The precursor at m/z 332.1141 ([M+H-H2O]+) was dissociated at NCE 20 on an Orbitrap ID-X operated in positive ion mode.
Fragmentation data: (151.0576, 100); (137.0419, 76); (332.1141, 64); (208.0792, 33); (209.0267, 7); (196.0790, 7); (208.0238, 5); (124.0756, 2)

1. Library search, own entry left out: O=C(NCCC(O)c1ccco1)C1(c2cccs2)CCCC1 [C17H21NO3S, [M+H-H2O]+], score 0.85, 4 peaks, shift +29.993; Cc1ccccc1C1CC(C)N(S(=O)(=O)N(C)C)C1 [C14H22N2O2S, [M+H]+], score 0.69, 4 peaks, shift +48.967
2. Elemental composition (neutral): C18H23NO2S2
3. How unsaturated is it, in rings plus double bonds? 8
4. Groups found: amide, alcohol, thiophene
5. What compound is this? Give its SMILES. CC(O)(CNC(=O)C1(c2cccs2)CCCC1)Cc1ccsc1
